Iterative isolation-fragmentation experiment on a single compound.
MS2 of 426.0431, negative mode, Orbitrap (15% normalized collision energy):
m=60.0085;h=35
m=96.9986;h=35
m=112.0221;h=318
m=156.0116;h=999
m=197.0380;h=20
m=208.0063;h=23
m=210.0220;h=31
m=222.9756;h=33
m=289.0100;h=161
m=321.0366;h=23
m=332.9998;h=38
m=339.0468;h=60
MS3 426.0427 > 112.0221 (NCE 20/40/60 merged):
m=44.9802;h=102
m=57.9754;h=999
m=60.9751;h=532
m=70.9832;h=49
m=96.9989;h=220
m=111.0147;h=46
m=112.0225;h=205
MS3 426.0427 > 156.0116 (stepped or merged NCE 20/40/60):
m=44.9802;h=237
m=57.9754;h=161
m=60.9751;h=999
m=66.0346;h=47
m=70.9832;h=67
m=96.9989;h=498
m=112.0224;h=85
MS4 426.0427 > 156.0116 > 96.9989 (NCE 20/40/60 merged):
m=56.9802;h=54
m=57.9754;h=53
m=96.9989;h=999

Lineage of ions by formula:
C16H16N3O7S2- -(C11H10N2O7S)-> C5H6NS-
C16H16N3O7S2- -(C10H10N2O5S)-> C6H6NO2S- -(C2H3O2)-> C4H3NS-
Which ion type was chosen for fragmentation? [M-H]-
Formula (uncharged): C16H17N3O7S2
Q: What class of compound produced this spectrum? Beta lactams
Annotation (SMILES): COC1(NC(=O)Cc2cccs2)C(=O)N2C(C(=O)O)=C(COC(N)=O)CSC21
Putative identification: cefoxitin
